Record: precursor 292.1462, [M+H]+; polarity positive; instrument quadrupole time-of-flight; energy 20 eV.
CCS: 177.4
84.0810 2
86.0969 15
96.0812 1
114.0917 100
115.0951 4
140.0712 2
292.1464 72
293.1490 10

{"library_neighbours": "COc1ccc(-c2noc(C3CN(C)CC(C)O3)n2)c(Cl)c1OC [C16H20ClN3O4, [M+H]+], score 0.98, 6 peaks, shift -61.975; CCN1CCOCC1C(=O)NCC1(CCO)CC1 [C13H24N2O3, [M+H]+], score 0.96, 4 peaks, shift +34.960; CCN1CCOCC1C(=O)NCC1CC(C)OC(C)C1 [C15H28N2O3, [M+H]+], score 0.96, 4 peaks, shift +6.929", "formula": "C15H18FN3O2", "fragments": "114.0917 C6H12NO+; 86.0969 C5H12N+", "groups": "tertiary amine; benzene ring; morpholine; aryl fluoride", "smiles": "Cc1ccc(-c2noc(C3CN(C)CC(C)O3)n2)cc1F"}
